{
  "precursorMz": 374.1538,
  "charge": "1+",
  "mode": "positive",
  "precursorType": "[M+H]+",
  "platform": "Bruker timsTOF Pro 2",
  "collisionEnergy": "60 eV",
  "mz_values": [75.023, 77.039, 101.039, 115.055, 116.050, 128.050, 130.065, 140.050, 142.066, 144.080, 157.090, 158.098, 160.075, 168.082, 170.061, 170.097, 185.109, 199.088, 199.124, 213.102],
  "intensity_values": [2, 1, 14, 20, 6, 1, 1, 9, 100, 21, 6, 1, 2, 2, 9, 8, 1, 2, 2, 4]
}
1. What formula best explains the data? C19H23N3O3S
2. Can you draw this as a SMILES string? Cc1cc(C(=O)N2CCOC3(CCS(=N)(=O)CC3)C2)c2ccccc2n1
